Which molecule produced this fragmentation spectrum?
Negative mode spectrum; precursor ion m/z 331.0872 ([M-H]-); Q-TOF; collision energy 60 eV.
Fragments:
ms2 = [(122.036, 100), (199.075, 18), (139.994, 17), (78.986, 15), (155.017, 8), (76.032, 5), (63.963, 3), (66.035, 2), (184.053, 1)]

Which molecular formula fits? C15H16N4O3S. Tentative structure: Cc1cc(NC(=O)c2ccc(S(C)(=O)=O)cc2)n(CCC#N)n1.
